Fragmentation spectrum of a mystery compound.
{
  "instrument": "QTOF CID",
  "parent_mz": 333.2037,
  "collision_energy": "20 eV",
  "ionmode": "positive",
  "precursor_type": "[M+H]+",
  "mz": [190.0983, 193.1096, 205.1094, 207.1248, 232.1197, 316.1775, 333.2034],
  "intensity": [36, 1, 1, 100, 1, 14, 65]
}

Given [M+H]+, one obtains M = 333.2037 - 1.0073 = 332.1964 Da.
Accurate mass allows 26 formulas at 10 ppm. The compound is C16H24N6O2 (+1.1 ppm, 8 rings plus double bonds).
Key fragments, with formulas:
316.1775 C16H22N5O2+, loss of ammonia (H3N)
207.1248 C10H15N4O+, loss of C6H10N2O
190.0983 C10H12N3O+, loss of C6H13N3O
Substructures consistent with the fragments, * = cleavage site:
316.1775 *C(=O)c1cc(C2CCCN(Cc3noc(C(C)(C)C)n3)C2)n[nH]1
207.1248 *CN1CCCC(c2cc(C(N)=O)[nH]n2)C1
190.0983 *CN1CCCC(c2cc(C(*)=O)[nH]n2)C1
The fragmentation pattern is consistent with CC(C)(C)c1nc(CN2CCCC(c3cc(C(N)=O)[nH]n3)C2)no1, formula C16H24N6O2.
